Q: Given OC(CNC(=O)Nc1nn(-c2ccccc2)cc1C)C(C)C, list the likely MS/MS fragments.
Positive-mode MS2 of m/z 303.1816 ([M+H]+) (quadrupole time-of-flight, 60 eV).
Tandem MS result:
intense: [117.0581,130.0658,77.0390,128.0506]
moderate: [104.0501,200.0827,157.0767,103.0548]
CCS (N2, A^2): 175.8
